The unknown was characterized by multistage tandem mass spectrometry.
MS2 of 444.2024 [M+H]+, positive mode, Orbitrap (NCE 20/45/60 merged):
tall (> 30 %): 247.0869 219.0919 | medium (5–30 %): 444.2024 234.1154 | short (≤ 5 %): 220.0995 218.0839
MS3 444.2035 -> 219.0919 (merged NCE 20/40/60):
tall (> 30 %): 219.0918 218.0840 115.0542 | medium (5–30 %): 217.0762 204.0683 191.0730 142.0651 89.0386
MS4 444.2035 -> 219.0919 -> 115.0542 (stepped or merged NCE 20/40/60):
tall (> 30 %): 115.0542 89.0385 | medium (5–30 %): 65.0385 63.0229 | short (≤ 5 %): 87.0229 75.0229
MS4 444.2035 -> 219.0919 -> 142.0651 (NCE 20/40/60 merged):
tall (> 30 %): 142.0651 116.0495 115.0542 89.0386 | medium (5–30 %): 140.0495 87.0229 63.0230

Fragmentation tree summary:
C25H26N5O3+ -(C10H15N3O3)-> C15H11N2+ -(C5H3N)-> C10H8N+
{"formula": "C25H25N5O3", "smiles": "Cc1ccc2nc(-c3cccnc3)cc(C(=O)N3CCCC3CC3(C)NC(=O)NC3=O)c2c1"}
